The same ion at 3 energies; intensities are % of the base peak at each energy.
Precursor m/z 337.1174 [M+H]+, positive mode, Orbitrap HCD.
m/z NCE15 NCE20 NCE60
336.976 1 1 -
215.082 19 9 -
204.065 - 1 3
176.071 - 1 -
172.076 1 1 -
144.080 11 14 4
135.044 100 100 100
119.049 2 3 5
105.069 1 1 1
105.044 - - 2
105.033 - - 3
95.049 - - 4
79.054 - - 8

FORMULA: C19H16N2O4
SMILES: Cc1ccc(-c2cc(C(=O)NCc3ccc4c(c3)OCO4)no2)cc1
